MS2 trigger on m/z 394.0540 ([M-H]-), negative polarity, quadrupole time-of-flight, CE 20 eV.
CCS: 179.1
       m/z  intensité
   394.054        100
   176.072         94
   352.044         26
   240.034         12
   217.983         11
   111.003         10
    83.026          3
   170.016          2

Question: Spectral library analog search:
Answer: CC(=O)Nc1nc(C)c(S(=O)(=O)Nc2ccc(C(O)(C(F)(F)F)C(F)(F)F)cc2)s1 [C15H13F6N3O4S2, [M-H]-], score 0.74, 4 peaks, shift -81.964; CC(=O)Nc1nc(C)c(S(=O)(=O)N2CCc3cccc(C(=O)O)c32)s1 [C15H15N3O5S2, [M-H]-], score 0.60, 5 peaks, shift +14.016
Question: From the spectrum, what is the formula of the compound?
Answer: C16H17N3O5S2
Question: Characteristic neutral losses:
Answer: C2H2O (ketene) to 352.044
Question: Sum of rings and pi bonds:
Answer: 10
Question: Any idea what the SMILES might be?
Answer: CC(=O)Nc1nc(C)c(S(=O)(=O)N2CCCc3cc(C(=O)O)ccc32)s1
